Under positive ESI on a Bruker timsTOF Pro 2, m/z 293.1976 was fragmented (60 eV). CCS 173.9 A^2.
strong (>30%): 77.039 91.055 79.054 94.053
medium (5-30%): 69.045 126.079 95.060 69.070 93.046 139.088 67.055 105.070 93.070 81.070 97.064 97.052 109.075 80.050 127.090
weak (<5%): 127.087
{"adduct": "[M+H]+", "candidate_formulas": "C15H24N4O2 (+1.4 ppm), C12H25FN4O3 (-2.6 ppm), C14H28O6 (+5.9 ppm), C13H23F3N4 (+9.7 ppm); 10 CHNOPSFCl formulas within 10 ppm", "formula": "C15H24N4O2", "smiles": "C1OCC(NC2CC3(COC(C)(C)C3)C2)C1n1ccnn1"}
